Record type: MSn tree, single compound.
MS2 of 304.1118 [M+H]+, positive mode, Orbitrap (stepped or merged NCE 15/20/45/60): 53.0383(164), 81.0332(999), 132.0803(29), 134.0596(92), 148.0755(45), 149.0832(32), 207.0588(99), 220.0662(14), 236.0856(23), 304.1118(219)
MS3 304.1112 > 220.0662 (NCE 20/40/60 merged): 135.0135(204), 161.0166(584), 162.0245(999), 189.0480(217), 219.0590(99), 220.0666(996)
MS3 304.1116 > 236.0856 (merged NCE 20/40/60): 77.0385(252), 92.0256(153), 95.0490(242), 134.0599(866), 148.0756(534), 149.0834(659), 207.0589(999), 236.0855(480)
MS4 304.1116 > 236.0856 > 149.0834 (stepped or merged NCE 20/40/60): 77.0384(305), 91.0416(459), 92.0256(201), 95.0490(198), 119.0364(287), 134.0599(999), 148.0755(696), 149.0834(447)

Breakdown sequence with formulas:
C15H18N3O2S+ -(C4H6NO)-> C11H12N2OS+
C15H18N3O2S+ -(C4H4O)-> C11H14N3OS+ -(C2H3N2S)-> C9H11NO+
{"formula": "C15H17N3O2S", "smiles": "c1cc(OC)ccc1C(C)=NNC(=S)NCc1ccco1"}
